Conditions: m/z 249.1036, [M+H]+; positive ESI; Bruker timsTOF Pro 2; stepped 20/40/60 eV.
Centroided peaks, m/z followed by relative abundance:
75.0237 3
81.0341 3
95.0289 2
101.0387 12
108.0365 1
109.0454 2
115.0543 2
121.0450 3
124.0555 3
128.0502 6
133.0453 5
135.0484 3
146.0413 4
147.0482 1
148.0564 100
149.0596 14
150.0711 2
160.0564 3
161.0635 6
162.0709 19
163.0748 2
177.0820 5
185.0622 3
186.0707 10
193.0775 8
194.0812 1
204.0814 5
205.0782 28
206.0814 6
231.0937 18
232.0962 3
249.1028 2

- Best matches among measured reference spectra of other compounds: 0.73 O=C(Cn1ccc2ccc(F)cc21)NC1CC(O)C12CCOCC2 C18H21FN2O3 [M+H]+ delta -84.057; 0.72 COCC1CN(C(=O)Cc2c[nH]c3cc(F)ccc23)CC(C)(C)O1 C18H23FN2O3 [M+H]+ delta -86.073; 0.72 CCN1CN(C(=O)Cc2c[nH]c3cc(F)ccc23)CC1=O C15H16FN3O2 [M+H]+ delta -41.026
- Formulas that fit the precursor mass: C5H15ClF2N6O (-0.3 ppm), C13H13FN2O2 (+0.9 ppm), C6H13FN8S (-1.9 ppm), C8H16F4N2S (-2.9 ppm); 17 CHNOPSFCl formulas within 10 ppm
- Formula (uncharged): C13H13FN2O2
- What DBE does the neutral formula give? 8
- Groups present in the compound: amide, aniline nitrogen, benzene ring, furan, aryl fluoride
- SMILES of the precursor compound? NC(=O)CN(Cc1ccco1)c1cccc(F)c1
